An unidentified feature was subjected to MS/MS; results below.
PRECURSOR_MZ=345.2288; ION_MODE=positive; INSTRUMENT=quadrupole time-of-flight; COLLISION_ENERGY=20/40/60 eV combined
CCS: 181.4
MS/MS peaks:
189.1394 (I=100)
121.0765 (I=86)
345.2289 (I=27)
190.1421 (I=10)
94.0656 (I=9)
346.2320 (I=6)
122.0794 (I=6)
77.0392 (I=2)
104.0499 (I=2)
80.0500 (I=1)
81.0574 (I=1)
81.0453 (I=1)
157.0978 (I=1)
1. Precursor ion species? [M+H]+
2. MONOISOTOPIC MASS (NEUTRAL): 344.2212
3. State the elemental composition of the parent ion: C19H29N4O2+
4. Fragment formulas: 189.1394 C12H17N2+, 121.0765 C7H9N2+, 94.0656 C6H8N+
5. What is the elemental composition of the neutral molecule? C19H28N4O2
6. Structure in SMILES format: c12nn(C3CCCC3)cc1CCCC2NC(=O)C1CCN(C(C)=O)C1
